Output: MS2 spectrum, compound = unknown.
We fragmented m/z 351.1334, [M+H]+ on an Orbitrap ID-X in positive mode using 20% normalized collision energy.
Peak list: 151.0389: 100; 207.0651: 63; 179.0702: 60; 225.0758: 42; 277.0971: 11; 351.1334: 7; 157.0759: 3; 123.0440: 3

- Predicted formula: C20H18N2O4
- Enter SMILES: CCOC(=O)COc1ccccc1C(=O)c1cnn(-c2ccccc2)c1
